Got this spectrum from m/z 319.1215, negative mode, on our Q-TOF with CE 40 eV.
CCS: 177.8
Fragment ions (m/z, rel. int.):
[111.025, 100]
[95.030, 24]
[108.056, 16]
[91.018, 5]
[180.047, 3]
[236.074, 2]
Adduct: [M-H]-
Formula: C15H17FN4O3
Name: 2-fluoro-6-methoxy-N-{[(2R,5S)-5-(1H-1,2,4-triazol-5-yl)oxolan-2-yl]methyl}benzamide
Smiles: O=C(NCC1CCC(c2ncn[nH]2)O1)c1c(F)cccc1OC
